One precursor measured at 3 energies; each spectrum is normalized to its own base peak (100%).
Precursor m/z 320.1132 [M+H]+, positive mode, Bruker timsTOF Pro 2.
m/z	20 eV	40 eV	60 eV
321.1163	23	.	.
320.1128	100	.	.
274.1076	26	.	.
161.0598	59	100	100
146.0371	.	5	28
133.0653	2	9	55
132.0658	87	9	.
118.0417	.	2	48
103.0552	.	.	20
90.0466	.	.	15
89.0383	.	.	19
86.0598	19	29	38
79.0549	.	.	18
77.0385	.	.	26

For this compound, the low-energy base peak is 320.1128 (C16H18NO6+) and the high-energy base peak is 161.0598 (C10H9O2+).
Q: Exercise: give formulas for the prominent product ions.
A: 274.1076 C15H16NO4+; 161.0598 C10H9O2+; 146.0371 C9H6O2+; 133.0653 C9H9O+; 132.0658 C5H10NO3+; 118.0417 C8H6O+; 103.0552 C8H7+; 90.0466 C7H6+
Q: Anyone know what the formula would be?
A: C16H17NO6
Q: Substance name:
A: 4-[2-(6-methoxy-1-benzofuran-3-yl)acetyl]morpholine-2-carboxylic acid
Q: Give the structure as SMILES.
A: COc1ccc2c(CC(=O)N3CCOC(C(=O)O)C3)coc2c1
